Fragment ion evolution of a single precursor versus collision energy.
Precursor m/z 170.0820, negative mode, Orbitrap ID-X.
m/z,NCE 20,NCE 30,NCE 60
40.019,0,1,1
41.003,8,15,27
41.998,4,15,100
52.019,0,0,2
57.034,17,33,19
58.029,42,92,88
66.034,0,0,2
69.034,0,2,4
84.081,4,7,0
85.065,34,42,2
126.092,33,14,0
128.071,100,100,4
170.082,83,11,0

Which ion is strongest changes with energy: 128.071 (C6H10NO2-) at the low end, 41.998 (CNO-) at the high end.
Q: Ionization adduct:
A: [M-H]-
Q: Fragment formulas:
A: 128.071 C6H10NO2-, 126.092 C7H12NO-, 85.065 C5H9O-, 58.029 C2H4NO-, 57.034 C3H5O-, 41.998 CNO-, 41.003 C2HO-
Q: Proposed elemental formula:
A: C8H13NO3
Q: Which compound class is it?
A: Organic acids and derivatives > Carboxylic acids and derivatives
Q: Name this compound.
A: 2-cyclopropyl-2-acetamidopropanoic acid
Q: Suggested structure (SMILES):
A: CC(=O)NC(C)(C(=O)O)C1CC1
